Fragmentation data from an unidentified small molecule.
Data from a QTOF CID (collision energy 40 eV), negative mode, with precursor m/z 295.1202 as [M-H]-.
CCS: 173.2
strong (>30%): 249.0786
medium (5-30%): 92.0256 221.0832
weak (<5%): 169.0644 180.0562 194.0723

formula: C16H16N4O2
smiles: c1cc(-c2nc3ncccn3c2NC(=O)OCC)ccc1C
name: ethyl N-[2-(4-methylphenyl)imidazo[1,2-a]pyrimidin-3-yl]carbamate
